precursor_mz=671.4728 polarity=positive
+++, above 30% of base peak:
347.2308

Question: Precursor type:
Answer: [2M+Na]+
Question: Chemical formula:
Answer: C18H32N2O3
Question: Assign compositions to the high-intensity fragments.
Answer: 347.2308 C18H32N2NaO3+
Question: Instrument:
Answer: Bruker timsTOF Pro 2
Question: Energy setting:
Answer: 60 eV
Question: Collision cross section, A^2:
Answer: 270.4
